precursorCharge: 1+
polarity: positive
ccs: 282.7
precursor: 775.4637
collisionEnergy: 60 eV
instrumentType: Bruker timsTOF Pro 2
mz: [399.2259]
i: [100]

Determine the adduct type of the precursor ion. [2M+Na]+
Assigned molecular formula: C21H32N2O4
Can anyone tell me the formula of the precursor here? C42H64N4NaO8+
Fragment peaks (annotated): 399.2259 C21H32N2NaO4+
